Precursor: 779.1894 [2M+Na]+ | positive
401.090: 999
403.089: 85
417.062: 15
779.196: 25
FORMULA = C16H18N4O5S
INSTRUMENT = Bruker timsTOF Pro 2
COLLISION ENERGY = 20 eV
CCS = 270.1
